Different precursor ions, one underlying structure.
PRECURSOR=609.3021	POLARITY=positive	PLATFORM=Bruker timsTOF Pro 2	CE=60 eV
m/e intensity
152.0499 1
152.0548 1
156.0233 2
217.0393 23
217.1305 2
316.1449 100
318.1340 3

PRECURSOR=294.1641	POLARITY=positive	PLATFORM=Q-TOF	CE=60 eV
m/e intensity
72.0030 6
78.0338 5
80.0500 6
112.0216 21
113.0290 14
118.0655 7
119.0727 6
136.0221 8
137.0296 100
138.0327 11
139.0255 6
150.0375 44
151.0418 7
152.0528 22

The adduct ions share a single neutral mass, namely 293.1564 from 609.3021 as [2M+Na]+; 293.1568 from 294.1641 as [M+H]+.
Q: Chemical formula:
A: C15H23N3OS
Q: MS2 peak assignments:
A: from the [2M+Na]+ precursor, 316.1449 C15H23N3NaOS+
Q: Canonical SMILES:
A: Cc1csc(C(NC(=O)N(C)CC2CCC2)C2CC2)n1
